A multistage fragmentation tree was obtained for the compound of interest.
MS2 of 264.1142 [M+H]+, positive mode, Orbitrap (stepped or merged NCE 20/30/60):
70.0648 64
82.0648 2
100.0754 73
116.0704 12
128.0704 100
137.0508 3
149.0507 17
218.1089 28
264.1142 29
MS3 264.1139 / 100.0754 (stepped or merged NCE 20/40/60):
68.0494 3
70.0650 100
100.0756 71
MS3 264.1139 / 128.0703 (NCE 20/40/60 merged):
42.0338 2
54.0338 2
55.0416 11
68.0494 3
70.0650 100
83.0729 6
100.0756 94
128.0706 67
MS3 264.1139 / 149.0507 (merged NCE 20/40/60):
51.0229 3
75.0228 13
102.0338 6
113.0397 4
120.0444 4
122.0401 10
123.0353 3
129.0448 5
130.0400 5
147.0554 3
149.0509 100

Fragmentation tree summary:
C13H15FN3O2+, minus C8H5FN2O gives C5H10NO+
C13H15FN3O2+, minus C7H5FN2 gives C6H10NO2+
C13H15FN3O2+, minus C5H9NO2 gives C8H6FN2+
1. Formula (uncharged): C13H14FN3O2
2. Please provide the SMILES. c12cccc(F)c1nc(CN1CCCC1C(=O)O)[nH]2
